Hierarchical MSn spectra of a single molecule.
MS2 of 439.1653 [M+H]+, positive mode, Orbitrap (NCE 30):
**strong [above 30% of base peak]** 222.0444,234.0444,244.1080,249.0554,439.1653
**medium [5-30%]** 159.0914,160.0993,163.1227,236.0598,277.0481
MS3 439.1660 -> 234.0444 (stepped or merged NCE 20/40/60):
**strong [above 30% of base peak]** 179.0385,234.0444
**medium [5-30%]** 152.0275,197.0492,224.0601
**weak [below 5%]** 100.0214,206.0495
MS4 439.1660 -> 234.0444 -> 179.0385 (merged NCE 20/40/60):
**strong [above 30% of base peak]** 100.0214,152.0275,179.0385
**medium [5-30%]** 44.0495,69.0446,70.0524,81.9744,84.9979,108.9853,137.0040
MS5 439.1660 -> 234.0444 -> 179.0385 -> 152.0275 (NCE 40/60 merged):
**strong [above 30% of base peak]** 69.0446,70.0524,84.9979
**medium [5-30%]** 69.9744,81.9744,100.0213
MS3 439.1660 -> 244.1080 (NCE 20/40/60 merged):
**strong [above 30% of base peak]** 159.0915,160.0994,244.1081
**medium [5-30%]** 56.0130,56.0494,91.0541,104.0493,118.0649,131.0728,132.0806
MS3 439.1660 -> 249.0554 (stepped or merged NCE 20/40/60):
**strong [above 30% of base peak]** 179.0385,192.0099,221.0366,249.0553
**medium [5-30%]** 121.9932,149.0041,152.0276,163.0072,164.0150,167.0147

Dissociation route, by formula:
C20H23N8O2S+ -(C11H15N3O)-> C9H8N5OS+ -(C2HNO)-> C7H7N4S+ -(CHN)-> C6H6N3S+
C20H23N8O2S+ -(C11H14N2O)-> C9H9N6OS+
FORMULA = C20H22N8O2S
SMILES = c1(=O)n(CC(=O)N2CCN(c3ccccc3)CC2)nc2c3sc(N(C)C)nc3ncn12
